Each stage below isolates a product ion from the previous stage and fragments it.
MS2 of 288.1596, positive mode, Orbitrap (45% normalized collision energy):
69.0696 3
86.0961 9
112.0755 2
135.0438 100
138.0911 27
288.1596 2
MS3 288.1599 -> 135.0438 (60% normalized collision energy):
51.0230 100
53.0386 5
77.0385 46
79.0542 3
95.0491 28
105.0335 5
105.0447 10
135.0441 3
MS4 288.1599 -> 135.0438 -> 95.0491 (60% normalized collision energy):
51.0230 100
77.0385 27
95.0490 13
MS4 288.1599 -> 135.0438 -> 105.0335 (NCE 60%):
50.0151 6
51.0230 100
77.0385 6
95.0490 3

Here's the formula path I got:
C17H22NO3+ -(C9H15NO)-> C8H7O2+ -(C2O)-> C6H7O+
C17H22NO3+ -(C9H15NO)-> C8H7O2+ -(CH2O)-> C7H5O+
Adduct	[M+H]+
Formula	C17H21NO3
Class	Organoheterocyclic compounds > Benzodioxoles
Smiles	O=C(C=CCCc1ccc2c(c1)OCO2)N1CCCCC1
Name	Piperanine
